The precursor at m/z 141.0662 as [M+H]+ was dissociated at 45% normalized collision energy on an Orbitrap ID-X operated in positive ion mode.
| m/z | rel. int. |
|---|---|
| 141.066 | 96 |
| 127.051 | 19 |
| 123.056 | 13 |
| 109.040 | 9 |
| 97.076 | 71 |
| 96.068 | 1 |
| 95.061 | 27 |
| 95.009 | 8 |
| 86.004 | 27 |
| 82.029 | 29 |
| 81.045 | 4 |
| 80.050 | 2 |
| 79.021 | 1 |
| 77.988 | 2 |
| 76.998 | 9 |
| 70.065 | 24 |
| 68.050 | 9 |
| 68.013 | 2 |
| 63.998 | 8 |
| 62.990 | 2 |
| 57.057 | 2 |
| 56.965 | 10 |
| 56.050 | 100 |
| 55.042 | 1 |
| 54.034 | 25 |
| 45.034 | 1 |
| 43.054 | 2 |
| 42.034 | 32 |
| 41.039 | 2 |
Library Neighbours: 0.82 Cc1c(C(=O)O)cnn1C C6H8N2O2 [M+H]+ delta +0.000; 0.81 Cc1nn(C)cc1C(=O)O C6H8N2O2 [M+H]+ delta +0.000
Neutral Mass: 140.0586
Formula: C6H8N2O2
Smiles: Cc1ncn(C)c1C(=O)O
